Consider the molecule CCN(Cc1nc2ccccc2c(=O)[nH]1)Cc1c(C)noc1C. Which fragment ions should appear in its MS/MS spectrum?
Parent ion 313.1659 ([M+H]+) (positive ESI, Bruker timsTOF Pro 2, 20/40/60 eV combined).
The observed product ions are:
204.1138 100 C11H14N3O+
110.0605 72 C6H8NO+
147.0556 53 C8H7N2O+
68.0493 36 C4H6N+
313.1664 16 C17H21N4O2+
202.0978 15 C11H12N3O+
216.1131 4 C12H14N3O+
130.0296 4 C8H4NO+
120.0442 3 C7H6NO+
CCS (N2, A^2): 171.2
